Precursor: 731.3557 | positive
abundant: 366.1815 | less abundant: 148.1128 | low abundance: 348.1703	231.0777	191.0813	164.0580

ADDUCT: [2M+H]+
FORMULA: C21H23N3O3
FRAGMENTS: 366.1815 C21H24N3O3+, 231.0777 C12H11N2O3+, 148.1128 C10H14N+
GROUPS: lactam, aniline nitrogen, benzene ring
SMILES: Cc1cc(C)c(N2CCC(Nc3ccc4c(c3)OCC(=O)N4)C2=O)c(C)c1
NAME: 7-{[2-oxo-1-(2,4,6-trimethylphenyl)pyrrolidin-3-yl]amino}-3,4-dihydro-2H-1,4-benzoxazin-3-one
INSTRUMENT: Bruker timsTOF Pro 2
COLLISION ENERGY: 40 eV
CCS: 266.7
